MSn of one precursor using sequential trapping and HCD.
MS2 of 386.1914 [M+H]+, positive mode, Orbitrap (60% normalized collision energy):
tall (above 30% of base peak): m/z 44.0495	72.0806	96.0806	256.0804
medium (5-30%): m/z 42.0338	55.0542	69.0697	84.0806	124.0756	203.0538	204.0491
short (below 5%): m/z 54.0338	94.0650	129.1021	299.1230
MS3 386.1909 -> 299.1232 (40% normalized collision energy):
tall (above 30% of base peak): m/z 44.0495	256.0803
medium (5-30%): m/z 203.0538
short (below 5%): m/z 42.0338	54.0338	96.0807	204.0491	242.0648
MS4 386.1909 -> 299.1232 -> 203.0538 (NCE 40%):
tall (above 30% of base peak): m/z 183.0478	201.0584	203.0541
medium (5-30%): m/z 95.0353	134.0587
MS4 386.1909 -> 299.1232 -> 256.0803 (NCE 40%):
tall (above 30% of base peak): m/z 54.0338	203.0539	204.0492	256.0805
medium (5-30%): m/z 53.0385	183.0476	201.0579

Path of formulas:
C16H23F3N7O+ -(C4H9NO)-> C12H14F3N6+ -(C2H5N)-> C10H9F3N5+
FORMULA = C16H22F3N7O
SMILES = C1CN(CC(=O)NCCC)CCC1Nc1cc(C(F)(F)F)nc2ncnn12
